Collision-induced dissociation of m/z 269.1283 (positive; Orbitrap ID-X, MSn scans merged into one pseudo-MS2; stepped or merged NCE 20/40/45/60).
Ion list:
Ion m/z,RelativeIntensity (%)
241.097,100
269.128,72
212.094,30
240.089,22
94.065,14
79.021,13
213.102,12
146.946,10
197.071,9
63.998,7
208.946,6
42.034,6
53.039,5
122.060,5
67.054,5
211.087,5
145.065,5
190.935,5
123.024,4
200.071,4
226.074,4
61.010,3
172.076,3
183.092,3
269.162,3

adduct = [M+H-H2O]+
precursor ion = C16H17N2O2+
fragments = 241.097 C14H13N2O2+, 240.089 C14H12N2O2+, 213.102 C13H13N2O+, 212.094 C13H12N2O+, 197.071 C12H9N2O+, 122.060 C7H8NO+, 94.065 C6H8N+, 67.054 C5H7+
neutral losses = C2H4 (ethylene) to 241.097
formula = C16H18N2O3
rdbe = 9
smiles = CCOc1ccc(C(=O)Nc2c(C)ccn(C)c2=O)cc1
